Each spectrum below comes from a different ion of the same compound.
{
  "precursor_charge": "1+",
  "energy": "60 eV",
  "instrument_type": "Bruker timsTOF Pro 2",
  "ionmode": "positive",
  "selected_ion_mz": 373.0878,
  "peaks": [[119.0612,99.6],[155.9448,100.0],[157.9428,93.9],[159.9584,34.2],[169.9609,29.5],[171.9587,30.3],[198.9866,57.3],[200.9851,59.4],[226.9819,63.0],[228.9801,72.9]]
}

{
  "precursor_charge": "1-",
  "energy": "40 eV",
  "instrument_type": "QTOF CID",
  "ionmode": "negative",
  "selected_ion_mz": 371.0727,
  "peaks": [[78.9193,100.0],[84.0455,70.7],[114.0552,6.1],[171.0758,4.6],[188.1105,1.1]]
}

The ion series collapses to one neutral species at 372.0805 from 373.0878 as [M+H]+, 372.0800 from 371.0727 as [M-H]-.
Question: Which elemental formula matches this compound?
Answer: C14H21BrN4O3
Question: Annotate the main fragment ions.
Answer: from the [M+H]+ precursor, 226.9819 C8H8BrN2O+; 198.9866 C7H8BrN2+; 169.9609 C6H5BrN+; 155.9448 C5H3BrN+; 119.0612 C7H7N2+
Question: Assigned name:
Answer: 5-bromo-2-(dimethylamino)-N-{[3-(hydroxymethyl)morpholin-3-yl]methyl}pyridine-3-carboxamide
Question: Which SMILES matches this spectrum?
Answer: CN(C)c1ncc(Br)cc1C(=O)NCC1(CO)COCCN1
